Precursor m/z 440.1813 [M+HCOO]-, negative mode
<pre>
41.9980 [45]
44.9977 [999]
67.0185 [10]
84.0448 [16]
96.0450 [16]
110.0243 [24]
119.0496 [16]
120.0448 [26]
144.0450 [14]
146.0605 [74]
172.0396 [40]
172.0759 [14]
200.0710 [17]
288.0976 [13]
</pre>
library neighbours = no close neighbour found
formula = C22H25N3O4
groups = amide; benzene ring; piperidine; pyrrolidine; furan
smiles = O=C(NC1CCN(C(=O)c2ccoc2)CC1)C1CCCN1C(=O)c1ccccc1
instrument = Orbitrap ID-X
collision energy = NCE 60%
